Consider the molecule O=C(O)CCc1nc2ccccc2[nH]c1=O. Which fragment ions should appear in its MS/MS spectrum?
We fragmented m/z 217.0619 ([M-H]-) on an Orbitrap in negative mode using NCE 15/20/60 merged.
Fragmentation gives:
**+++ [above 30% of base peak]** 173.0714
**++ [5-30%]** 130.0538 [C8H6N2-], 158.0488 [C9H6N2O-], 171.0562 [C10H7N2O-], 217.0613 [C11H9N2O3-]
**+ [below 5%]** 132.0331, 145.0774 [C9H9N2-], 162.0438
